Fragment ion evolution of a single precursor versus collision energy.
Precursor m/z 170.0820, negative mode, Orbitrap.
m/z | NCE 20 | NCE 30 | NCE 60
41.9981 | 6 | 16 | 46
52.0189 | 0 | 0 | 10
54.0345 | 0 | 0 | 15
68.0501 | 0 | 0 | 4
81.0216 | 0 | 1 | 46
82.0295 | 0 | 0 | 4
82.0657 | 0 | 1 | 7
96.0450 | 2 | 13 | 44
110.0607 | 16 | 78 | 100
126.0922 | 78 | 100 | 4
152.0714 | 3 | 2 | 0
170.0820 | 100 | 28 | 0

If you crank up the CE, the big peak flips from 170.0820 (C8H12NO3-) to 110.0607 (C6H8NO-).
1. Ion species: [M-H]-
2. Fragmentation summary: 126.0922 C7H12NO-, 110.0607 C6H8NO-, 96.0450 C5H6NO-, 81.0216 C4H3NO-, 54.0345 C3H4N-, 41.9981 CNO-
3. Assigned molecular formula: C8H13NO3
4. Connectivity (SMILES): CC1(CCC(=O)O)CCC(=O)N1
